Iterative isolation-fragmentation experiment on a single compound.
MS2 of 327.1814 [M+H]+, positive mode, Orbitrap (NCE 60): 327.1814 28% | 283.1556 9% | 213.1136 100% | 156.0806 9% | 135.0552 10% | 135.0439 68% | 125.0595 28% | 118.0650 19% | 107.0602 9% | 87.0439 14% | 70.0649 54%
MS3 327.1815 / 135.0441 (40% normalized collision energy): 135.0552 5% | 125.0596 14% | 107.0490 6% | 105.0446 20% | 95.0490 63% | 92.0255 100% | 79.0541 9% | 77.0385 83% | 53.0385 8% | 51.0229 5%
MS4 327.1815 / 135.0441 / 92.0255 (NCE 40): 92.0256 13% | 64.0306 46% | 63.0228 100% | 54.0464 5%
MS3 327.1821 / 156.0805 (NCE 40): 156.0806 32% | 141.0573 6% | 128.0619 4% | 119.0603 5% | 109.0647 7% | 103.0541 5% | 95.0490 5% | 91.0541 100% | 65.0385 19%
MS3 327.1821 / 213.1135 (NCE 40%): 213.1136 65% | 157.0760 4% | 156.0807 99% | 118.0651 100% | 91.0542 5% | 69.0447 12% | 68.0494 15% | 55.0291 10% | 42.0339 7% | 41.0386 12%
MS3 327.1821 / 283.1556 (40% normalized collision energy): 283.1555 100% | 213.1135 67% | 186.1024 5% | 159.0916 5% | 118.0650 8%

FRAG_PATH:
C18H23N4O2+, minus C6H10O2 gives C12H13N4+
C18H23N4O2+, minus C2H4O gives C16H19N4O+
Question: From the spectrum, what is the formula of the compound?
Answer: C18H22N4O2
Question: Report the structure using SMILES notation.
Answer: Cc1cccc(-c2nnc(C)c(N3CCC4(CC3)OCCO4)n2)c1
